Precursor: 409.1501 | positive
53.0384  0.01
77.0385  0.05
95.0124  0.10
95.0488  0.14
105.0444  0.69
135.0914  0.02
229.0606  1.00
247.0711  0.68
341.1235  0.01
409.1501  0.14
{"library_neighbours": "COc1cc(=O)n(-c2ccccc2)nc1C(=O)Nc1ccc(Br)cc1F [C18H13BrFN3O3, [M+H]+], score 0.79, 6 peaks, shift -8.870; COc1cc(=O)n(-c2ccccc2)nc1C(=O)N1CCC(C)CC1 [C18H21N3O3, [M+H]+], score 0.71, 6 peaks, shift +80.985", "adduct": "[M+H]+", "formula": "C21H20N4O5", "fragments": "229.0606 C12H9N2O3+, 105.0444 C6H5N2+, 95.0124 C5H3O2+, 77.0385 C6H5+", "diagnostic_ions": "77.0385 = phenyl", "smiles": "COc1cc(=O)n(-c2ccccc2)nc1C(=O)N1CCN(C(=O)c2ccco2)CC1", "instrument": "Orbitrap ID-X", "collision_energy": "NCE 30"}
